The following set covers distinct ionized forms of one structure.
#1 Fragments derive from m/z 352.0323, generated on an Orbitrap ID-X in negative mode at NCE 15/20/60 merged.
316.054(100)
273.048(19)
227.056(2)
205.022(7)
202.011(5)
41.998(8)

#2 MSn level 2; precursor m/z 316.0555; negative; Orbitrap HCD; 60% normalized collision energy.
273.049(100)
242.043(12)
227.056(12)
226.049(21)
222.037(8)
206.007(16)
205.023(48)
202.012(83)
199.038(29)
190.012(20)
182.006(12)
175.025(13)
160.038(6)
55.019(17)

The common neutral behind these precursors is 317.0629 from 352.0323 as [M+Cl]-, 317.0628 from 316.0555 as [M-H]-.
Formula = C12H10F3N3O4
Fragments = from the [M-H]- precursor, 273.049 C11H8F3N2O3-; 226.049 C11H7F3NO-; 205.023 C7H4F3N2O2-; 202.012 C8H3F3NO2-; 190.012 C7H3F3NO2-
Class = Organoheterocyclic compounds > Azolidines > Imidazolidines
Smiles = CC1(C)NC(=O)N(c2ccc([N+](=O)[O-])c(C(F)(F)F)c2)C1=O
Name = nilutamide
